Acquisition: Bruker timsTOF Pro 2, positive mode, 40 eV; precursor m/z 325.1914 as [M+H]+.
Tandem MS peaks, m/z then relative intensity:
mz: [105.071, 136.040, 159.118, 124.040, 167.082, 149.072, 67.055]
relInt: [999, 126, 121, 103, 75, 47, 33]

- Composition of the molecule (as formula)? C20H24N2O2
- Connectivity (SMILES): Cc1ccc(C2CCCC2N(C)Cc2ncccc2C(=O)O)cc1
